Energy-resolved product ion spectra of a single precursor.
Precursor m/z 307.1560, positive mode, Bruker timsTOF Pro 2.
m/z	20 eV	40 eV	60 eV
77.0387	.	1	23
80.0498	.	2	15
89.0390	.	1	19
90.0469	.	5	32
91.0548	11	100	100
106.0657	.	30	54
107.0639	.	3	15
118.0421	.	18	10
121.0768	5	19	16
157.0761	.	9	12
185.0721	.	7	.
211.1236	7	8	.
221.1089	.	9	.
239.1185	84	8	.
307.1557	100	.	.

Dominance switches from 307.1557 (C18H19N4O+) to 91.0548 (C7H7+) across the collision energy range.
adduct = [M+H]+
formula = C18H18N4O
smiles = CC(NC(=O)c1ccc(Cn2cccn2)cc1)c1ccncc1
